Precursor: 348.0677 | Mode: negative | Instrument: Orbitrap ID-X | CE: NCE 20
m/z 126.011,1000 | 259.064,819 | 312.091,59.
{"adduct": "[M+Cl]-", "neutral_mass": "313.0982", "formula": "C17H16ClN3O", "fragments": "312.091 C17H15ClN3O-; 259.064 C14H12ClN2O-; 126.011 C6H5ClN-", "groups": "nitrile; urea; benzene ring; aryl chloride", "smiles": "N#CCCN(Cc1ccccc1)C(=O)Nc1ccc(Cl)cc1"}
